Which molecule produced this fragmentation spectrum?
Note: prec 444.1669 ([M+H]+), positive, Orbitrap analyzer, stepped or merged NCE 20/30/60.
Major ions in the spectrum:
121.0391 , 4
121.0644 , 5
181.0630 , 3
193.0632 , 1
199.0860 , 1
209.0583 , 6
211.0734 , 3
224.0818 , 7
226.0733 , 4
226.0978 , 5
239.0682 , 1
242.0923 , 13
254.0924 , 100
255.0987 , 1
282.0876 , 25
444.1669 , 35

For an [M+H]+ ion, the uncharged species has mass 444.1669 - 1.0073 = 443.1596 Da.
Got 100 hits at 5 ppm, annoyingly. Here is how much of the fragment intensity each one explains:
C15H23FN9O4P +0.4 ppm, 100%
C24H21N5O4 +0.6 ppm, 99%
C19H24F3N5O2S -1.5 ppm, 100%
C21H22FN5O5 -2.0 ppm, 100%
Candidate C24H21N5O4 preferred (+0.6 ppm, RDBE 17); candidates such as C21H22FN5O5 achieve the same coverage only with more heteroatom kinds.
Major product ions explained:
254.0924 C14H12N3O2+, loss of C10H10N2O2
242.0923 C13H12N3O2+, loss of C11H10N2O2
226.0978 C13H12N3O+, loss of C11H10N2O3
224.0818 C13H10N3O+, loss of C11H12N2O3
209.0583 C12H7N3O+, loss of C12H15N2O3
121.0644 C8H9O+, loss of C16H13N5O3
Hit: 5-{[3-(3-ETHOXYPHENYL)-1,2,4-OXADIAZOL-5-YL]METHYL}-2-(3-METHOXYPHENYL)-4H,5H-PYRAZOLO[1,5-A]PYRAZIN-4-ONE, C24H21N5O4, CCOc1cccc(-c2noc(Cn3ccn4nc(-c5cccc(OC)c5)cc4c3=O)n2)c1
